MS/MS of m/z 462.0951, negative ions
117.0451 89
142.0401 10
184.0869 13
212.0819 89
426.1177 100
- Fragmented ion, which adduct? [M+Cl]-
- Molecule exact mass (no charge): 427.1256
- Which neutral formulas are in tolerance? C21H16F3N5O2 (+0.2 ppm), C14H25N3O10S (-0.9 ppm), C18H20ClF6N3 (+1.6 ppm), C20H23F2NO5S (-1.9 ppm), C17H23FN5O3PS (+3.2 ppm); 105 CHNOPSFCl formulas within 5 ppm
- What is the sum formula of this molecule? C21H16F3N5O2
- Any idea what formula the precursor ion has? C21H16ClF3N5O2-
- Main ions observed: 426.1177 C21H15F3N5O2-; 212.0819 C12H10N3O-; 117.0451 C7H5N2-
- Proposed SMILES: O=C(c1n[nH]c2ccccc12)N1CCCC1c1nc(-c2cccc(C(F)(F)F)c2)no1
- Name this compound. 3-(2-{3-[3-(TRIFLUOROMETHYL)PHENYL]-1,2,4-OXADIAZOL-5-YL}PYRROLIDINE-1-CARBONYL)-1H-INDAZOLE
- Which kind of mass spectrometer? Orbitrap ID-X
- CE: stepped or merged NCE 15/20/60
